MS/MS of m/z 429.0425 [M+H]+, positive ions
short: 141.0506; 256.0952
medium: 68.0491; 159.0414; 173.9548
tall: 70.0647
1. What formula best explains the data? C18H16BrF3N2O2
2. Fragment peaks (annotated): 173.9548 C5H5BrNO+, 159.0414 C8H6F3+, 70.0647 C4H8N+, 68.0491 C4H6N+
3. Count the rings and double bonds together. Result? 10
4. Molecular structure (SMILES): O=C(Cc1cccc(C(F)(F)F)c1)N1CCC(Oc2ccc(Br)cn2)C1
5. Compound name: 1-{3-[(5-bromopyridin-2-yl)oxy]pyrrolidin-1-yl}-2-[3-(trifluoromethyl)phenyl]ethan-1-one
6. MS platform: Orbitrap ID-X
7. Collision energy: 60% (normalized)
